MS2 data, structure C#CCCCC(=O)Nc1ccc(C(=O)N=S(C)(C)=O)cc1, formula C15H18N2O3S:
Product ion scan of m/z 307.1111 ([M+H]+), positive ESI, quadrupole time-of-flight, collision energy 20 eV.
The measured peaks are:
> 30 %: 214.0870 [C13H12NO2+], 307.1113 [C15H19N2O3S+] | 5–30 %: 120.0117 [C3H6NO2S+], 120.0447 [C7H6NO+]
